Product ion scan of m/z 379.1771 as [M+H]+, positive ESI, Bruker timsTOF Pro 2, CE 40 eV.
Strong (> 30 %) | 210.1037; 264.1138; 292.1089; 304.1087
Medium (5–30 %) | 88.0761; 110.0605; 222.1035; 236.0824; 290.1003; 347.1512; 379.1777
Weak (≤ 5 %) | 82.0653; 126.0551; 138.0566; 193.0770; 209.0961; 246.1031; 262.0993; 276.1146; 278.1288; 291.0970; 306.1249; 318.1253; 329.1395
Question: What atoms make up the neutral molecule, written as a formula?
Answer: C21H22N4O3
Question: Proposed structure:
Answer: COCCN1CC(C(=O)Nc2cccc(-c3nc4ccccc4[nH]3)c2)CC1=O
